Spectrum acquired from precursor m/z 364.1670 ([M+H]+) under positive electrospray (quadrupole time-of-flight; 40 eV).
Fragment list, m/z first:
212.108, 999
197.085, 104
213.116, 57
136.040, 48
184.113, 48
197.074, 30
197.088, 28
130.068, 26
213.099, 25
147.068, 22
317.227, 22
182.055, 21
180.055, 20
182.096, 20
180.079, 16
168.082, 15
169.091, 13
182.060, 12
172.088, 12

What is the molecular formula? C21H21N3O3
Translate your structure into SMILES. COc1ccc2[nH]cc(C3=CCN(C(=O)c4ccc(C)[nH]c4=O)CC3)c2c1
